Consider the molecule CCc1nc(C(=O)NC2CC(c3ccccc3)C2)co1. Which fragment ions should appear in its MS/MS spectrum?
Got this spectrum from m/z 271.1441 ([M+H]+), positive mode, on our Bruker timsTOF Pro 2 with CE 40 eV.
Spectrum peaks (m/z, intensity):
91.055 (100), 103.055 (4), 115.055 (13), 116.063 (25), 124.040 (13), 128.063 (4), 129.071 (18), 131.087 (38)
Collision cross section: 171.6
